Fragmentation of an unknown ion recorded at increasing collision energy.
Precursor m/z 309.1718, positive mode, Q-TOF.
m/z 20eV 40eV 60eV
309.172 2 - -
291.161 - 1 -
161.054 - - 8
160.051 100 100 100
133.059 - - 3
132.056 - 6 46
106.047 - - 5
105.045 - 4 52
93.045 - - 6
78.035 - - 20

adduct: [M+H]+
formula: C18H20N4O
smiles: C(C)c1cc(NC(=O)c2cnn3ccc(C)nc23)ccc1CC
